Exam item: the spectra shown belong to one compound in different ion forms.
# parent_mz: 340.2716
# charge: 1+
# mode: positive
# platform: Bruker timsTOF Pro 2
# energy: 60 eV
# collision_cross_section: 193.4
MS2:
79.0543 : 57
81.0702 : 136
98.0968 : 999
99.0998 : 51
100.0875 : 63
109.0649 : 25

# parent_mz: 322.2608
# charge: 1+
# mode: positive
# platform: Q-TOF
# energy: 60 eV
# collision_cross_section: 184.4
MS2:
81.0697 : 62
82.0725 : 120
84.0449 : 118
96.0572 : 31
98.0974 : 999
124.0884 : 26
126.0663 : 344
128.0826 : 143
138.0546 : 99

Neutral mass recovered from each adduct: 339.2643 from 340.2716 as [M+H]+, 339.2641 from 322.2608 as [M+H-H2O]+.
1. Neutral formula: C17H33N5O2
2. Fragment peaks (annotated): from the [M+H]+ precursor, 100.0875 C4H10N3+, 98.0968 C6H12N+, 81.0702 C6H9+, 79.0543 C6H7+
3. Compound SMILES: C1CCC(N)(C(=O)NCC(CN)NC(=O)C2(N)CCCCC2)CC1
